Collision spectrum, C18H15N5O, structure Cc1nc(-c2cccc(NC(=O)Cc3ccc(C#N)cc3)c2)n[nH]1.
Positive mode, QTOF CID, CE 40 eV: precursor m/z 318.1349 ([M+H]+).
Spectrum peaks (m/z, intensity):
Large, >30% at m/z 175.098 [C9H11N4+].
Medium, 5-30% at m/z 107.062; 116.051 [C8H6N+]; 119.061; 134.072; 147.080; 174.091; 176.097; 318.137 [C18H16N5O+].
Small, <5% at m/z 89.040 [C7H5+]; 92.050 [C6H6N+]; 158.072 [C9H8N3+]; 201.078 [C10H9N4O+].
